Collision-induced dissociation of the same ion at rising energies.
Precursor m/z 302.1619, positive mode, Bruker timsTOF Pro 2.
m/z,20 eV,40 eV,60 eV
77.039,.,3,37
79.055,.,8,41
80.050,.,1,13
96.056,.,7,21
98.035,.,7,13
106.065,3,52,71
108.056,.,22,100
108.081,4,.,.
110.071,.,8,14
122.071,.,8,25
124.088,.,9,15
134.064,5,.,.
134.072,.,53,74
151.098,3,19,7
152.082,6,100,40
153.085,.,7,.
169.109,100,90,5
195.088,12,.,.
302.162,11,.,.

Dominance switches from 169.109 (C7H13N4O+) to 108.056 (C5H6N3+) across the collision energy range.
Q: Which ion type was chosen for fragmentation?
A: [M+H]+
Q: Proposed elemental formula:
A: C15H19N5O2
Q: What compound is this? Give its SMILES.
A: O=C(NCC1CCC(c2ncn[nH]2)O1)c1[nH]ccc1C1CC1
